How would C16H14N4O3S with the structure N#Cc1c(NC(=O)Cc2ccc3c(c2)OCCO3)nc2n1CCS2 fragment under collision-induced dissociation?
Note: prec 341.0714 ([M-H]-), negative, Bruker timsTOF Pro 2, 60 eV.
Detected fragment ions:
Big peaks:
121.029	104.012	163.979
Mid-size peaks:
121.981	93.034	146.025	109.982	253.037	184.027
Small peaks:
118.029	132.008	218.030	217.058	136.992	117.019	119.034
